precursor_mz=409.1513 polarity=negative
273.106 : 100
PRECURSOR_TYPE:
[M+Cl]-
What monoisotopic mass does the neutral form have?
374.1817
Which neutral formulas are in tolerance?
C18H25F3N2O3 (+0.5 ppm), C13H31FN4O3S2 (-0.7 ppm), C12H26F3N6O2P (+3.2 ppm), C21H24F2N2O2 (+3.5 ppm), C26H27Cl (+4.7 ppm); 36 CHNOPSFCl formulas within 5 ppm
Formula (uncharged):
C18H25F3N2O3
Which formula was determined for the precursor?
C18H25ClF3N2O3-
Total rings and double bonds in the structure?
6
Functional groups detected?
amide; alcohol; tertiary amine; benzene ring; piperazine; trifluoromethyl
Write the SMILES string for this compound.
CC(O)CN1CCN(C(=O)C(C)(O)c2ccccc2C(F)(F)F)CC1C
MS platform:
Orbitrap ID-X
Which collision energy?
NCE 60%
